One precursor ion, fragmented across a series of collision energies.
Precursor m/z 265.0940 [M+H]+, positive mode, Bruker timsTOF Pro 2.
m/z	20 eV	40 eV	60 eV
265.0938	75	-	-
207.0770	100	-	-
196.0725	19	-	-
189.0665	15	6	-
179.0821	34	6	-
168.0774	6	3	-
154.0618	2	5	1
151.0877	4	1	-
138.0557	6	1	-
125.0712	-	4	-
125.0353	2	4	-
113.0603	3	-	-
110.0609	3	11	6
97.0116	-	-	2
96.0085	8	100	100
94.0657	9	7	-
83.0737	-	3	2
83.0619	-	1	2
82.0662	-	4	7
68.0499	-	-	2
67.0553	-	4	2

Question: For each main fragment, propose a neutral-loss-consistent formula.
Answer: 196.0725 C8H10N3O3+; 179.0821 C9H11N2O2+; 110.0609 C6H8NO+; 96.0085 C4H2NO2+
Question: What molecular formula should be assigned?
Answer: C11H12N4O4
Question: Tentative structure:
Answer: O=C(c1ccon1)N1CCCC(c2n[nH]c(=O)o2)C1
